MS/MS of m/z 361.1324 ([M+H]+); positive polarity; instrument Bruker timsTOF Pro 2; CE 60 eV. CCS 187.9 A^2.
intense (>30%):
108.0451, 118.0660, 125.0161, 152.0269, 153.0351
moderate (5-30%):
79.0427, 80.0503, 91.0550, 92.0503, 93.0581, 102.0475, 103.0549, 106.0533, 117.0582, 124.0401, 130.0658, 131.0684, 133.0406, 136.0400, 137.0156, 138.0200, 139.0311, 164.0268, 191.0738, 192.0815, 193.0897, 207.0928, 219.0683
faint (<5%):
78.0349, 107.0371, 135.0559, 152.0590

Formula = C19H21ClN2O3
Smiles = CC1(C)COC(c2cccc(Cl)c2)CN1Cc1ncccc1C(=O)O
